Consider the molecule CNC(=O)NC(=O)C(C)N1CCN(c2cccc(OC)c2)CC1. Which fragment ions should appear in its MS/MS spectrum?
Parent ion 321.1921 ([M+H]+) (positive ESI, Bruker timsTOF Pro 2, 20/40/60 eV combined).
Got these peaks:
77.0390	23	C6H5+
84.0809	192	C5H10N+
107.0498	86	C7H7O+
134.0598	121	C8H8NO+
146.0591	23	C9H8NO+
150.0917	372	C9H12NO+
162.0911	257	C10H12NO+
175.0873	23	C10H11N2O+
176.1073	37	C11H14NO+
189.0999	21
190.1104	214	C11H14N2O+
219.1496	945	C13H19N2O+
264.1660	26
290.1503	999	C15H20N3O3+
CCS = 180.9
